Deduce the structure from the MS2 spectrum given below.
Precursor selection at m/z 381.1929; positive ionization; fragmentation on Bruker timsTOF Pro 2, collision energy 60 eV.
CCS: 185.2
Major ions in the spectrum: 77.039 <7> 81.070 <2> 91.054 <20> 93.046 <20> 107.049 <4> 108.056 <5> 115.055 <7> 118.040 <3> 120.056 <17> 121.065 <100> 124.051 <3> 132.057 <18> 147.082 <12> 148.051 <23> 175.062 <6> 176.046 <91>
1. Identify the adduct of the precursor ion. [M+H]+
2. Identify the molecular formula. C21H24N4O3
3. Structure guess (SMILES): COc1ccc(C2CCCCCN2C(=O)c2cnc3c(cnn3C)c2O)cc1
4. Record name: 5-[2-(4-methoxyphenyl)azepane-1-carbonyl]-1-methyl-1H-pyrazolo[3,4-b]pyridin-4-ol
